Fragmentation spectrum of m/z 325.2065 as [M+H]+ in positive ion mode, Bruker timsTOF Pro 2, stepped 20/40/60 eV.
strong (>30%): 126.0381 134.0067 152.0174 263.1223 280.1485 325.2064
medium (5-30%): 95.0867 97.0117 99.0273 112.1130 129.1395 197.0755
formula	C16H28N4OS
smiles	CN(C)C(CNC(=O)NCC1(N)CCCCC1)c1cccs1
